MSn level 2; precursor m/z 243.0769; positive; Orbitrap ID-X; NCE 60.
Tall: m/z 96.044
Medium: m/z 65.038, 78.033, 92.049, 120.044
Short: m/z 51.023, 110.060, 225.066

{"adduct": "[M+H]+", "formula": "C13H10N2O3", "smiles": "O=C(O)c1ccc(NC(=O)c2ccccn2)cc1", "name": "4-(pyridine-2-amido)benzoic acid"}
